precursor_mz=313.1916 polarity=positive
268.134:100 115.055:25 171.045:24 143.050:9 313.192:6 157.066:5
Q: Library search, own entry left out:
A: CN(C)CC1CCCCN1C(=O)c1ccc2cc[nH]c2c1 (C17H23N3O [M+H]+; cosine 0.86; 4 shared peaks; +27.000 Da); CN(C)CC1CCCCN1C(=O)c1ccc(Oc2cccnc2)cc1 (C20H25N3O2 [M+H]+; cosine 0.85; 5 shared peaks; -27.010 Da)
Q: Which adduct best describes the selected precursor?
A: [M+H]+
Q: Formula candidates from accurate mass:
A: C19H24N2O2 (+1.7 ppm), C11H28N4O4S (+3.8 ppm), C13H26F2N2O4 (-5.6 ppm), C11H29ClN6S (-6.3 ppm); 26 CHNOPSFCl formulas within 10 ppm
Q: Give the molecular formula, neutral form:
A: C19H24N2O2
Q: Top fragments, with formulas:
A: 268.134 C17H18NO2+; 171.045 C11H7O2+; 115.055 C9H7+
Q: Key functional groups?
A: amide; tertiary amine; benzene ring; piperidine; furan
Q: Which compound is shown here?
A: ({1-[3-(furan-3-yl)benzoyl]piperidin-2-yl}methyl)dimethylamine
Q: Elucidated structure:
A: c1cc(-c2cccc(C(=O)N3CCCCC3CN(C)C)c2)co1
Q: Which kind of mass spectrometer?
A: Bruker timsTOF Pro 2
Q: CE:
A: 20/40/60 eV combined
